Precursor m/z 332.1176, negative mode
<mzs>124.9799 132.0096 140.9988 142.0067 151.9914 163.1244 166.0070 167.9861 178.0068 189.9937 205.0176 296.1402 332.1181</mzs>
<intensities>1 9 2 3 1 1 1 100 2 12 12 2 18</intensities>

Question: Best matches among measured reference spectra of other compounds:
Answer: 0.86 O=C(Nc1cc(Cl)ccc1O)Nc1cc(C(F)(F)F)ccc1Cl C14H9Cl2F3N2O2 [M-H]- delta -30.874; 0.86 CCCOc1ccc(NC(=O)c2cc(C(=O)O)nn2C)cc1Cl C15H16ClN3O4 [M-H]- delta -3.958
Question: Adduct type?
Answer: [M-H]-
Question: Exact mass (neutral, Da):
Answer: 333.1244
Question: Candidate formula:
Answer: C17H20ClN3O2
Question: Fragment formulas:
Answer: 167.9861 C7H3ClNO2-; 132.0096 C7H2NO2-
Question: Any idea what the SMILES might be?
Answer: c1(C2CCCCC2)nn(C)cc1C(=O)Nc1ccc(Cl)cc1O
Question: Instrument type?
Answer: Bruker timsTOF Pro 2
Question: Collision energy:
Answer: 40 eV
Question: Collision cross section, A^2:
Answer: 186.4
